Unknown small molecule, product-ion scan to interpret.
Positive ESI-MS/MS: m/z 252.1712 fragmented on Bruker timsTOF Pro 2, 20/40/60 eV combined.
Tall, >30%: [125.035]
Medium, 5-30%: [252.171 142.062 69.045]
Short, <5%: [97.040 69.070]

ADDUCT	[M+H]+
FORMULA	C13H21N3O2
SMILES	C1(NC(=O)c2cn(C)c(=O)[nH]2)CCC(C)(C)CC1
